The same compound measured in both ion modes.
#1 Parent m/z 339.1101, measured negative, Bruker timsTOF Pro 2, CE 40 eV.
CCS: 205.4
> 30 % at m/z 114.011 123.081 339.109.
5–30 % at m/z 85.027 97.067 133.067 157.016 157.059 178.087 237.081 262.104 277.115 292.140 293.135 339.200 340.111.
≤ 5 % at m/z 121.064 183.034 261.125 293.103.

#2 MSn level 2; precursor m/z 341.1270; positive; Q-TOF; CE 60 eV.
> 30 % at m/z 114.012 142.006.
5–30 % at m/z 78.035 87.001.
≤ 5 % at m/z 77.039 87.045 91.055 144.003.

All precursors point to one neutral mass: 340.1174 from 339.1101 as [M-H]-, 340.1197 from 341.1270 as [M+H]+.
FORMULA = C16H21ClN2O4
FRAGMENTS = from the [M-H]- precursor, 292.140 C15H20N2O4-, 157.016 C6H6ClN2O-, 123.081 C8H11O-, 114.011 C5H5ClN-, 97.067 C6H9O-
SMILES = Cn1cc(Cl)cc1C(=O)N1CCC(C2CCC(C(=O)O)O2)CC1
